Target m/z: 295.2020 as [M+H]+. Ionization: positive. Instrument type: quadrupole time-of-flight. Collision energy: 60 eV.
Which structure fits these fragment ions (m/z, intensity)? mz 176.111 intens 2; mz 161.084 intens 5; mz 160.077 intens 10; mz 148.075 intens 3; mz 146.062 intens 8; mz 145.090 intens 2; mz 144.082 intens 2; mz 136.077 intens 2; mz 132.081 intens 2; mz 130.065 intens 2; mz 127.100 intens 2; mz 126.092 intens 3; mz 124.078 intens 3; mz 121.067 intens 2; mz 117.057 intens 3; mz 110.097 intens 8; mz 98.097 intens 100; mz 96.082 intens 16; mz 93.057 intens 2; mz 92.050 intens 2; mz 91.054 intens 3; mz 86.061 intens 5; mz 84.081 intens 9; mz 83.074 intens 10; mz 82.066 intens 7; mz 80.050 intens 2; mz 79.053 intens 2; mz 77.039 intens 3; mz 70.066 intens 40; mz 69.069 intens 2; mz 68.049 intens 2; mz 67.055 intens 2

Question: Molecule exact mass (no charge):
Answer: 294.1943
Question: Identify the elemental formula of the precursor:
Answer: C16H27N2O3+
Question: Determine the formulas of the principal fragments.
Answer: 160.077 C10H10NO+; 98.097 C6H12N+; 96.082 C6H10N+; 83.074 C5H9N+; 70.066 C4H8N+
Question: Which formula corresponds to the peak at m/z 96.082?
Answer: C6H10N+
Question: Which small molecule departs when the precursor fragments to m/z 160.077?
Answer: C6H17NO2
Question: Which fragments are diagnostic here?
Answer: 84.081 = tetrahydropyridinium (piperidine type)
Question: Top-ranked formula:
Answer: C16H26N2O3
Question: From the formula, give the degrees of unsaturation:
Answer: 5
Question: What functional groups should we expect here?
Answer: alcohol, methoxy, tertiary amine, aniline nitrogen, benzene ring, piperidine
Question: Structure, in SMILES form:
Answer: COCC(O)CN1CCC(Nc2cccc(OC)c2)CC1
